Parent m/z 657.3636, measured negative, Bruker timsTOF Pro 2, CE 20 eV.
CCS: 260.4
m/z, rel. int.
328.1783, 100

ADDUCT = [2M-H]-
NEUTRAL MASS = 329.1852
FORMULA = C17H23N5O2
